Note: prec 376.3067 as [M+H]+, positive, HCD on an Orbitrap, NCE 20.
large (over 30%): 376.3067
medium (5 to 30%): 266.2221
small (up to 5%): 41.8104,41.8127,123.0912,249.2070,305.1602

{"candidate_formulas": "C21H45NS2 (+0.2 ppm), C21H37N5O (-1.0 ppm), C20H41NO5 (+2.5 ppm), C18H38FN5O2 (-4.1 ppm)", "formula": "C21H37N5O", "fragments": "266.2221 C15H28N3O+, 249.2070 C14H25N4+", "smiles": "CC(C(=O)N1CCCCCC1)N1CCCN(Cc2nccn2C(C)C)CC1"}
